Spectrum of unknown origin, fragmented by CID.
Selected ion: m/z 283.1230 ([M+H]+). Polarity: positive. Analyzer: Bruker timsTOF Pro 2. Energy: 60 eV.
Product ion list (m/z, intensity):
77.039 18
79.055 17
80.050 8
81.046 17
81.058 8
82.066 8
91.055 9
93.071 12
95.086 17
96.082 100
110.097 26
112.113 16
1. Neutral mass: 282.1150
2. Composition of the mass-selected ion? C12H19N4O2S+
3. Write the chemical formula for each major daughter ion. 110.097 C7H12N+; 96.082 C6H10N+; 95.086 C7H11+; 81.046 C4H5N2+; 77.039 C6H5+
4. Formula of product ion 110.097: C7H12N+
5. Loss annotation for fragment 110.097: C5H7N3O2S
6. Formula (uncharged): C12H18N4O2S
7. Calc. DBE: 6
8. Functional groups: nitrile, sulfonamide, imidazole
9. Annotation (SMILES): Cc1ncc(S(=O)(=O)NC2(C#N)CCCC(C)C2)[nH]1
